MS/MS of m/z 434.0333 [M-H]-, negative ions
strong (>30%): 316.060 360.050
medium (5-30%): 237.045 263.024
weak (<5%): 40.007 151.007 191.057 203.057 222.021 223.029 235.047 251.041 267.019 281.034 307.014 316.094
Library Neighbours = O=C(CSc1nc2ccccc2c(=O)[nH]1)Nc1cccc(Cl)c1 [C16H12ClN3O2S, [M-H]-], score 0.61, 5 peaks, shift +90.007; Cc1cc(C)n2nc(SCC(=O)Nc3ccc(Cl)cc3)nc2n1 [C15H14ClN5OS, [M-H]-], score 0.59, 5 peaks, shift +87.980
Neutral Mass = 435.0404
Formula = C17H14ClN5O5S
Rdbe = 13
Smiles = O=C(O)CCc1nc2c(=O)[nH]c(SCC(=O)Nc3cccc(Cl)c3)nc2[nH]c1=O
Instrument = Orbitrap ID-X
Collision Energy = NCE 30
